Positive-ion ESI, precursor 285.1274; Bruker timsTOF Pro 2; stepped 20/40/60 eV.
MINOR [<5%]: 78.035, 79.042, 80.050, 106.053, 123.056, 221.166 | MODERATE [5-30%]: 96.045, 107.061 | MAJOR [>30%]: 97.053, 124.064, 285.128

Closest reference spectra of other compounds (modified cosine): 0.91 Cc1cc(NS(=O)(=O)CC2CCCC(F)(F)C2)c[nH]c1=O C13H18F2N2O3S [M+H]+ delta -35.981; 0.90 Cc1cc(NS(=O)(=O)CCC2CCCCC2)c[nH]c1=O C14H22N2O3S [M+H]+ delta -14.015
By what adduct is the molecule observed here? [M+H]+
Exact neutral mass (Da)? 284.1195
Molecular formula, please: C13H20N2O3S
Which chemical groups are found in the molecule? sulfonamide; pyridine
SMILES: S(=O)(=O)(CCC1CCCC1)Nc1c[nH]c(=O)c(C)c1
